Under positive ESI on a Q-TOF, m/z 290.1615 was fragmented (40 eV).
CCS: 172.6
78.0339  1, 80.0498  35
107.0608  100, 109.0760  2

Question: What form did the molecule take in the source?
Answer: [M+H]+
Question: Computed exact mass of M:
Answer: 289.1539
Question: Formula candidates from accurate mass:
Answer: C14H19N5O2 (+1.2 ppm), C9H22F3N5S (-2.0 ppm), C14H27NOS2 (+2.8 ppm), C9H19F4N5O (+5.7 ppm), C8H21F2N5O4 (-6.7 ppm); 12 CHNOPSFCl formulas within 10 ppm
Question: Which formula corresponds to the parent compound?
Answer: C14H19N5O2
Question: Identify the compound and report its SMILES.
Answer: c1cnc(N)c(CN2CC(C)OC(c3nc(C)no3)C2)c1
Question: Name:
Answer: 3-{[(2R,6R)-2-methyl-6-(3-methyl-1,2,4-oxadiazol-5-yl)morpholin-4-yl]methyl}pyridin-2-amine
